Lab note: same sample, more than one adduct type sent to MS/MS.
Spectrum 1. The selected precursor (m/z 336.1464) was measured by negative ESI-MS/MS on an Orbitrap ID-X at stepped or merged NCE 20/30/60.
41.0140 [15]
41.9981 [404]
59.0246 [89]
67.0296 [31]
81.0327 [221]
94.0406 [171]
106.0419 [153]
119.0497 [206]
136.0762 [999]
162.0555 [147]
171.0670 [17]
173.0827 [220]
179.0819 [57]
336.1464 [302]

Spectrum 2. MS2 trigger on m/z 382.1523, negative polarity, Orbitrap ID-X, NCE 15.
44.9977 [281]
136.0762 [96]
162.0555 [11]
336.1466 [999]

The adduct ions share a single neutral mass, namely 337.1537 from 336.1464 as [M-H]-; 337.1541 from 382.1523 as [M+HCOO]-.
Question: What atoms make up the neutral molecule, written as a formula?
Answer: C18H19N5O2
Question: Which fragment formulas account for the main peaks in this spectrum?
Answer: from the [M+HCOO]- precursor, 336.1466 C18H18N5O2-; 136.0762 C8H10NO-
Question: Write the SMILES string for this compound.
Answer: O=C(NCCc1ccc(O)cc1)Nc1ccn(Cc2ccccn2)n1
